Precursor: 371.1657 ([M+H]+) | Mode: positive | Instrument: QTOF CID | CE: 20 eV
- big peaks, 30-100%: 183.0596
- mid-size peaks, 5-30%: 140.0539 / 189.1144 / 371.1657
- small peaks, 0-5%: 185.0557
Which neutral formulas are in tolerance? C16H27N4O2PS (-2.2 ppm), C18H22N6OS (+2.3 ppm), C14H27FN2O6S (+2.8 ppm), C12H22ClF3N8 (-6.4 ppm), C12H27FN6O2S2 (-9.9 ppm); 82 CHNOPSFCl formulas within 10 ppm
Assigned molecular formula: C18H22N6OS
Which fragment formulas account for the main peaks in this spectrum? 189.1144 C10H13N4+, 183.0596 C8H11N2OS+, 140.0539 C7H10NS+
Unsaturation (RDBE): 11
Tentative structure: C1CN(C(=O)NCc2nc(C(C)C)cs2)CCN1c1ccc(C#N)cn1
Which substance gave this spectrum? 4-(5-cyanopyridin-2-yl)-N-{[4-(propan-2-yl)-1,3-thiazol-2-yl]methyl}piperazine-1-carboxamide
